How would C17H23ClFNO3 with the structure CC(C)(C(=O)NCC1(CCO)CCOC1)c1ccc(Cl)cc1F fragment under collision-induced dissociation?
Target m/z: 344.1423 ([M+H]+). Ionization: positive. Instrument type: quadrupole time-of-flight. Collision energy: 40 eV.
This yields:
High (above 30% of base peak): [143.0067 / 171.0384]
Collision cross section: 173.6
